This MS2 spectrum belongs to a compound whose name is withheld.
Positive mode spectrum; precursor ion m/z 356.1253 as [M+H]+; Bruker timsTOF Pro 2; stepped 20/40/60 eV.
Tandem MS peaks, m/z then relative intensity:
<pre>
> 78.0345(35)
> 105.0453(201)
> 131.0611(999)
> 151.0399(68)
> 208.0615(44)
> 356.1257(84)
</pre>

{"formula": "C18H17N3O5", "smiles": "COc1cc(C(=O)OCc2cn3ccccc3n2)ccc1OCC(N)=O", "name": "{imidazo[1,2-a]pyridin-2-yl}methyl 4-(carbamoylmethoxy)-3-methoxybenzoate"}
